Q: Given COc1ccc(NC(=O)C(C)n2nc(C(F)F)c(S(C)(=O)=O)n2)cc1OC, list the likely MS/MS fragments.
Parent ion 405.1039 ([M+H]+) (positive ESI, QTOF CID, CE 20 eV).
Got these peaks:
- minor (≤ 5 %): 176.0706 [C10H10NO2+] 365.0966 309.0907 206.0811 [C11H12NO3+] 229.0977 249.1030
- moderate (5–30 %): 387.0941 [C15H17F2N4O4S+] 177.0787 180.1026 224.0301 [C6H8F2N3O2S+] 164.0711 [C9H10NO2+] 404.0951 [C15H18F2N4O5S+]
- major (> 30 %): 405.1049 [C15H19F2N4O5S+] 208.0974 [C11H14NO3+] 153.0787
Collision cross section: 190.8
